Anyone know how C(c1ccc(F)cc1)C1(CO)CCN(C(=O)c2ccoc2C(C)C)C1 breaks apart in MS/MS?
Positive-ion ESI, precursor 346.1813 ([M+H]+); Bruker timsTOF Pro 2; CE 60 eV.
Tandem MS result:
137.060   100 / 79.055   66 / 81.071   52 / 109.045   32 / 94.042   32 / 122.037   26 / 91.055   23 / 109.029   20 / 77.040   19 / 109.066   18 / 95.014   11 / 81.035   10 / 147.061   9 / 119.050   8 / 146.054   7 / 127.055   5 / 66.047   5 / 83.030   4 / 160.069   3 / 95.049   3
